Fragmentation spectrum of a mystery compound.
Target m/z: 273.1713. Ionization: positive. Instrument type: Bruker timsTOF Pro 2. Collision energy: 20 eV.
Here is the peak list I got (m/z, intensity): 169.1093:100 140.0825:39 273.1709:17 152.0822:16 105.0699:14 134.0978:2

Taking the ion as [M+H]+, the neutral mass is 273.1713 - 1.0073 = 272.1640 Da.
Formula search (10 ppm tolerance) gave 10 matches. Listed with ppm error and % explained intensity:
C15H20N4O +1.1 ppm, 100%
C12H21FN4O2 -3.1 ppm, 100%
C13H25N2O2P -4.9 ppm, 100%
C10H20F4N4 +5.9 ppm, 91%
Tie-break: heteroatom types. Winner C15H20N4O (+1.1 ppm, RDBE 8); runner-up C12H21FN4O2 needs more element kinds.
Main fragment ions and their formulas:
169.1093 C7H13N4O+, loss of C8H8
152.0822 C7H10N3O+, loss of C8H11N
140.0825 C6H10N3O+, loss of C9H11N
105.0699 C8H9+, loss of C7H12N4O
So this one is [(1R)-1-phenylethyl]({5H,6H,8H,9H-[1,2,4]triazolo[4,3-d][1,4]oxazepin-3-yl}methyl)amine, C15H20N4O, with SMILES CC(NCc1nnc2n1CCOCC2)c1ccccc1.
